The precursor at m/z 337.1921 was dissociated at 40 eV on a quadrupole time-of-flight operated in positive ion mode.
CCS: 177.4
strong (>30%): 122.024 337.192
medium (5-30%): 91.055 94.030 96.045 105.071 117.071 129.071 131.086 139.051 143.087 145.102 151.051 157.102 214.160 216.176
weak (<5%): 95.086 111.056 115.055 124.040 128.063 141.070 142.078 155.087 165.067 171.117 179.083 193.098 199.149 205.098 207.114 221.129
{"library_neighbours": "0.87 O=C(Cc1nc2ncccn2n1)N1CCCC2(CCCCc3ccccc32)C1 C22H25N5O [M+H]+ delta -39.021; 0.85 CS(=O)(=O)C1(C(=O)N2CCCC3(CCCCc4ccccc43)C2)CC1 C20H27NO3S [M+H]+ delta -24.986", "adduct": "[M+H]+", "formula": "C21H24N2O2", "precursor_ion": "C21H25N2O2+", "diagnostic_ions": "91.055 = benzyl/tropylium", "name": "4-({6,7,8,9-tetrahydrospiro[benzo[7]annulene-5,3'-piperidin]-1'-yl}carbonyl)-1,2-dihydropyridin-2-one", "smiles": "O=C(c1cc[nH]c(=O)c1)N1CCCC2(CCCCc3ccccc32)C1"}
